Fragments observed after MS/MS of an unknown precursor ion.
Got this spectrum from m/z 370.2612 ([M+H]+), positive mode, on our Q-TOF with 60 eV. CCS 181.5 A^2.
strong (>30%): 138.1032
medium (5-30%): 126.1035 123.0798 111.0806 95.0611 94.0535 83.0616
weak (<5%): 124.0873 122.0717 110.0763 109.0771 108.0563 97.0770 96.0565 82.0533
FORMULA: C21H31N5O
SMILES: CN(C)c1ncc(CNC2CCN(C(=O)CCc3ccccc3)CC2)n1C
